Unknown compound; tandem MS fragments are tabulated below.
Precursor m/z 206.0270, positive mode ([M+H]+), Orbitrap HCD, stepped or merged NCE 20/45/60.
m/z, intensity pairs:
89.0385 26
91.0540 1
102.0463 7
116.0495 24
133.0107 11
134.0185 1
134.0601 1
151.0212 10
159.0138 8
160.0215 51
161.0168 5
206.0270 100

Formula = C10H7NO2S
Name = 4-PHENYLTHIAZOLE-2-CARBOXYLIC ACID
Smiles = O=C(O)c1nc(-c2ccccc2)cs1
